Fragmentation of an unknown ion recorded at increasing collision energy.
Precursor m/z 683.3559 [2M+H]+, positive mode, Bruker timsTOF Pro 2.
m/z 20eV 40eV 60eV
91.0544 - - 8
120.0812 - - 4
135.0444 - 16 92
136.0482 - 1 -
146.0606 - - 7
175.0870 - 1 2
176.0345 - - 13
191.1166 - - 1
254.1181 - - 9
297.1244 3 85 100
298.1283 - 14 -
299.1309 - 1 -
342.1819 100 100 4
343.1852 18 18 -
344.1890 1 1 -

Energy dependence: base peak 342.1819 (C19H24N3O3+) at low CE -> 297.1244 (C17H17N2O3+) at high CE.
Top-ranked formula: C19H23N3O3
Propose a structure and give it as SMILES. CN(C)Cc1ccc(CNC(=O)NCc2ccc3c(c2)OCO3)cc1
Any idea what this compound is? 3-[(1,3-dioxaindan-5-yl)methyl]-1-({4-[(dimethylamino)methyl]phenyl}methyl)urea
